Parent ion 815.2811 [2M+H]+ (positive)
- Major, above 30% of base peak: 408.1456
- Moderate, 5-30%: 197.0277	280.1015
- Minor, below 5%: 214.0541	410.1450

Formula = C21H23F2NO3S
Instrument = Bruker timsTOF Pro 2
Collision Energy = 60 eV
Ccs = 261.3
